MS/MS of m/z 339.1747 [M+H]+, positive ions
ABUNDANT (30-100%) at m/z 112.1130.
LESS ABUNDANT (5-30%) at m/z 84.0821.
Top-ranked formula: C17H26N2O3S
Note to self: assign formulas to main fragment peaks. 112.1130 C7H14N+; 84.0821 C5H10N+
Can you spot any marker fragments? 84.0821 = tetrahydropyridinium (piperidine type)
Putative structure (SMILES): CCN1CCCCC1C(=O)NCCc1ccc(S(C)(=O)=O)cc1
Instrument: Bruker timsTOF Pro 2
Energy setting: 40 eV
Collision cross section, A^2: 174.8
